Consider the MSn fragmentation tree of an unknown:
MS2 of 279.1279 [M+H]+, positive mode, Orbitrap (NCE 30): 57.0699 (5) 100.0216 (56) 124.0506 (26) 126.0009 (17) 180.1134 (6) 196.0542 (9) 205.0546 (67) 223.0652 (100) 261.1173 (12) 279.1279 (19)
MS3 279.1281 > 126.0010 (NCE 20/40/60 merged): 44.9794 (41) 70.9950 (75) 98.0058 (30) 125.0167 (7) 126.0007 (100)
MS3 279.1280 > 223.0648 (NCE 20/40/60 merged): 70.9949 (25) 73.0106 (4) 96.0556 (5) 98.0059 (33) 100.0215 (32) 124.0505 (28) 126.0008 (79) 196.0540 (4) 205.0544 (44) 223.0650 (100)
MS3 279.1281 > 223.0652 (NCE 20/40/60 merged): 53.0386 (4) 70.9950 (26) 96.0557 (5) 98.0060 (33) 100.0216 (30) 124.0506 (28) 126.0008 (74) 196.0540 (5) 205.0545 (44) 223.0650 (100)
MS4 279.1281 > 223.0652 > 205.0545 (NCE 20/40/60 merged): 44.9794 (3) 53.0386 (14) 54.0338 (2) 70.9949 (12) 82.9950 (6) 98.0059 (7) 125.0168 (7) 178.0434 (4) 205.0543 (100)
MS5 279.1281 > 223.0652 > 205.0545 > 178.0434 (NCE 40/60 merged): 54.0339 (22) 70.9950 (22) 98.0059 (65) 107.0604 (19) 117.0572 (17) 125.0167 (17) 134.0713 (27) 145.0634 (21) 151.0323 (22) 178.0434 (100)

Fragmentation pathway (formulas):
C13H19N4OS+ -(C8H15N3)-> C5H4NOS+
C13H19N4OS+ -(C4H8)-> C9H11N4OS+ -(H2O)-> C9H9N4S+ -(CHN)-> C8H8N3S+
What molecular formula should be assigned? C13H18N4OS
Connectivity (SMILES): CCC(C)n1nc(NC(=O)c2scnc2C)cc1C
